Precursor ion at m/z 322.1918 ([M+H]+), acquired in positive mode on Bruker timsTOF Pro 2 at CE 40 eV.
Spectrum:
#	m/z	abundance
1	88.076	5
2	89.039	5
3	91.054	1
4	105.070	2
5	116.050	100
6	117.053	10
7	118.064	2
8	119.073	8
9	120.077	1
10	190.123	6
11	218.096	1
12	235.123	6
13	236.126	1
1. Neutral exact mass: 321.1841
2. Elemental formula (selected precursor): C20H24N3O+
3. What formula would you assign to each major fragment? 235.123 C16H15N2+; 119.073 C8H9N+; 116.050 C8H6N+
4. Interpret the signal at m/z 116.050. C8H6N+
5. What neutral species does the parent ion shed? C4H9NO (morpholine) to 235.123
6. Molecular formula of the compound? C20H23N3O
7. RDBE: 11
8. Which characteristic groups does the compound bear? secondary amine; tertiary amine; nitrile; benzene ring; morpholine
9. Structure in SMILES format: N#Cc1cccc(CNCC(c2ccccc2)N2CCOCC2)c1
